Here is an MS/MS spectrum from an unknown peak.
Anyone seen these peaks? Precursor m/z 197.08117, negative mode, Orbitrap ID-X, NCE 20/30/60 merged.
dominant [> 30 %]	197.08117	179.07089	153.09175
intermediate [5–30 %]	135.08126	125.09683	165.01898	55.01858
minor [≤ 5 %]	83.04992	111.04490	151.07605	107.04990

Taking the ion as [M-H]-, the neutral mass is 197.08117 + 1.0073 = 198.0884 Da.
Tolerance 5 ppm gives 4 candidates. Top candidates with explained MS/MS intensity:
C5H15ClN4O2 +0.5 ppm, 0%
C8H16F2OS -2.8 ppm, 56%
C11H15FS +3.0 ppm, 0%
C10H14O4 -3.8 ppm, 95%
The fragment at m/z 153.09175 argues against C8H16F2OS, since only C10H14O4 gives a fit, namely C9H13O2-.
Selected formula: C10H14O4 (error -3.8 ppm, RDBE 4).
Fragment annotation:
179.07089 C10H11O3-, loss of water (H2O)
153.09175 C9H13O2-, loss of carbon dioxide (CO2)
135.08126 C9H11O-, loss of CH2O3
125.09683 C8H13O-, loss of C2O3
83.04992 C5H7O-, loss of C5H6O3
55.01858 C3H3O-, loss of C7H10O3
Here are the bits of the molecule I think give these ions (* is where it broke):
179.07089 *C(=O)CCCCC1=C(C)C(=O)OC1
153.09175 *CCCCC1=C(C)C(=O)OC1
83.04992 *CCCCC(*)=O
55.01858 *CCC(*)=O
Final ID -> CC1=C(CCCCC(=O)O)COC1=O | C10H14O4
State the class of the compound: Fatty acids and conjugates
